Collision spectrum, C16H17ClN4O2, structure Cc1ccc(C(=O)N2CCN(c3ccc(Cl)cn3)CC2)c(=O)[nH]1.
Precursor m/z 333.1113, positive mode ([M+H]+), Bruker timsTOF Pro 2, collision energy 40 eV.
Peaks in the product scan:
{[80.049,4] "C5H6N+"|[108.045,9] "C6H6NO+"|[136.040,100] "C7H6NO2+"|[155.038,14] "C7H8ClN2+"|[198.079,7] "C9H13ClN3+"}
Ion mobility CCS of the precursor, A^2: 172.2
